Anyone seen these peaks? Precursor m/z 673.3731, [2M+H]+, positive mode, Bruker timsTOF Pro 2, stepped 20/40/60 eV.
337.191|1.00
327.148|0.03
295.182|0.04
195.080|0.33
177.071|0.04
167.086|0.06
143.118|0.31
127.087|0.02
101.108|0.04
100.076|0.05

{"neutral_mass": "336.1838", "formula": "C21H24N2O2", "fragments": "337.191 C21H25N2O2+; 295.182 C19H23N2O+; 195.080 C14H11O+; 177.071 C14H9+; 167.086 C13H11+; 143.118 C7H15N2O+; 101.108 C5H13N2+; 100.076 C5H10NO+", "groups": "amide, benzene ring", "smiles": "CC(=O)N1CCCN(C(=O)C2CC2c2ccc3ccccc3c2)CC1"}
